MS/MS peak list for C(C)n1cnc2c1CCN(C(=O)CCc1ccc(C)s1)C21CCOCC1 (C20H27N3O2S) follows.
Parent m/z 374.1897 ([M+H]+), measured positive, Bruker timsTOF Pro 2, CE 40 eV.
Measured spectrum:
374.1911 17 C20H28N3O2S+
356.1802 18 C20H26N3OS+
344.1795 99 C19H26N3OS+
204.1505 10 C12H18N3+
192.1506 18 C11H18N3+
187.1238 44 C12H15N2+
175.1240 100 C11H15N2+
163.1240 15 C10H15N2+
160.1012 9
147.0929 20 C9H11N2+
120.0819 11 C8H10N+
111.0269 15 C6H7S+
Ion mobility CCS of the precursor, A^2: 187.5
